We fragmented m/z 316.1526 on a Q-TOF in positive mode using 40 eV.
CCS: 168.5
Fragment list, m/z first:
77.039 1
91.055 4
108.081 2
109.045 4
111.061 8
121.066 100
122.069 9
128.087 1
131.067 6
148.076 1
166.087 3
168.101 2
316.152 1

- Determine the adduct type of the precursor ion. [M+H]+
- Precursor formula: C16H21F3NO2+
- What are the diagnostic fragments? 91.055 = benzyl/tropylium
- So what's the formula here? C16H20F3NO2
- How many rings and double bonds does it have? 6
- Structural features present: amide; methoxy; benzene ring; trifluoromethyl
- Annotated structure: COc1ccc(CC(=O)NC2CCCCC2C(F)(F)F)cc1
- Give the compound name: 2-(4-methoxyphenyl)-N-[2-(trifluoromethyl)cyclohexyl]acetamide
